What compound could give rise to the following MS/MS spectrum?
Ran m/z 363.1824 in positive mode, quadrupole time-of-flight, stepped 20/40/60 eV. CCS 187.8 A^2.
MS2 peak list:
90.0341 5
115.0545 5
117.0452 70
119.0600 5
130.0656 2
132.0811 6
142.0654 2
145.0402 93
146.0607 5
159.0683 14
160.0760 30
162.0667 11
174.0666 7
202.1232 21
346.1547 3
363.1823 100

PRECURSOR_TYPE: [M+H]+. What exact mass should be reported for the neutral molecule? 362.1743. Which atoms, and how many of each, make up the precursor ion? C21H23N4O2+. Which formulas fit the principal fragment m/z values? 202.1232 C13H16NO+; 174.0666 C9H8N3O+; 162.0667 C8H8N3O+; 160.0760 C10H10NO+; 146.0607 C9H8NO+; 145.0402 C8H5N2O+; 132.0811 C9H10N+; 117.0452 C7H5N2+. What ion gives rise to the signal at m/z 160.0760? C10H10NO+. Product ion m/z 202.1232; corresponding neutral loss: C8H7N3O. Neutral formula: C21H22N4O2. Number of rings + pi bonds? 13. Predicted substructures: amide, benzene ring, pyridine, indole. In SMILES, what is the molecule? CCCOc1ccc2[nH]cc(CCNC(=O)c3cncc4[nH]ccc34)c2c1.
